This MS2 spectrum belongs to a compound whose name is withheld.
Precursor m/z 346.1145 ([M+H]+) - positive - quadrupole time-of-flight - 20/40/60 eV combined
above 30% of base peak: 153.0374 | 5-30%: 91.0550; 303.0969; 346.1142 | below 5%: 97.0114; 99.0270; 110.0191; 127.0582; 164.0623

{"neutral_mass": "345.1060", "precursor_ion": "C16H17FN5OS+", "fragments": "153.0374 C8H9OS+", "formula": "C16H16FN5OS", "smiles": "CCc1cc(C(=O)Nc2cc(-n3nnnc3C)ccc2F)sc1C"}
